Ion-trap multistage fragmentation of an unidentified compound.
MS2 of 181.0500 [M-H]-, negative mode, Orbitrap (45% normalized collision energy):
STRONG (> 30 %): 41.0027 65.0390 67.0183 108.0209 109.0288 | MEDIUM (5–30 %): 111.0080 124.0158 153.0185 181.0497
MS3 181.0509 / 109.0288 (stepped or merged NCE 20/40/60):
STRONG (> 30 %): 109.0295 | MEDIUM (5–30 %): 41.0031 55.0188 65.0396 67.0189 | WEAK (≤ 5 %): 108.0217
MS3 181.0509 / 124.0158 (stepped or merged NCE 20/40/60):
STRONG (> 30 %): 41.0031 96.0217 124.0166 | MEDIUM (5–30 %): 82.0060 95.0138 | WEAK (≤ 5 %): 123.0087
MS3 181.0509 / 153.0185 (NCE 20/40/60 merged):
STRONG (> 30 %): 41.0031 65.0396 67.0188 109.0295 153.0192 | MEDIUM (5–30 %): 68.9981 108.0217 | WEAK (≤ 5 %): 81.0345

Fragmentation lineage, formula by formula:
C9H9O4-, minus C3H4O2 gives C6H5O2-
C9H9O4-, minus C3H5O gives C6H4O3-
C9H9O4-, minus C2H4 gives C7H5O4-
1. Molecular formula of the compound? C9H10O4
2. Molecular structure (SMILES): CCOC(=O)c1cc(O)cc(O)c1
3. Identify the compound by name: Ethyl 3,5-dihydroxybenzoate
